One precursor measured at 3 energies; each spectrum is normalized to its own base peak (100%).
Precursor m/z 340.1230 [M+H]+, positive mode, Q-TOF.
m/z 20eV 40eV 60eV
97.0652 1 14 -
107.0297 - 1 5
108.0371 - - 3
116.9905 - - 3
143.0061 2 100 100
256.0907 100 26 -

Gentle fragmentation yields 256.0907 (C13H16ClFNO+) as the main ion, while stronger fragmentation makes 143.0061 (C7H5ClF+) the main ion.
1. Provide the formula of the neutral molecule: C16H19ClFN3O2
2. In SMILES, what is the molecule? Cc1noc(C(NCc2c(F)cccc2Cl)C2CCOCC2)n1
